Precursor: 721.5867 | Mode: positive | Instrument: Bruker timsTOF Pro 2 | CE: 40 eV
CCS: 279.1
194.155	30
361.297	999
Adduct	[2M+H]+
Neutral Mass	360.2889
Formula	C21H36N4O
Precursor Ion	C42H73N8O2+
Smiles	Cc1c(CCCNC(=O)N2CCCC3(CCCCC3)CC2)c(C)nn1C
